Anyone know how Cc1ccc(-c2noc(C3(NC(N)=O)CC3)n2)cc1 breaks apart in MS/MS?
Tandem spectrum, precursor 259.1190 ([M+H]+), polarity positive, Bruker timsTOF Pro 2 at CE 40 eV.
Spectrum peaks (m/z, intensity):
82.029 10
91.056 15
99.057 100
104.050 5
127.051 8
133.076 10
146.087 8
